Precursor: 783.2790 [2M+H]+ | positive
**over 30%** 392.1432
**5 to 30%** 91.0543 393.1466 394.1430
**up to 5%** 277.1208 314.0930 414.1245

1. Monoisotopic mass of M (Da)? 391.1354
2. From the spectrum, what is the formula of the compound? C22H21N3O2S
3. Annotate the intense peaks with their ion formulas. 91.0543 C7H7+
4. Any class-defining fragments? 91.0543 = benzyl/tropylium
5. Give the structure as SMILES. Cc1cc2oc(=O)cc(CSc3nnc(C)n3Cc3ccccc3)c2cc1C
6. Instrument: Bruker timsTOF Pro 2
7. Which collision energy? 40 eV
8. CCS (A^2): 276.5
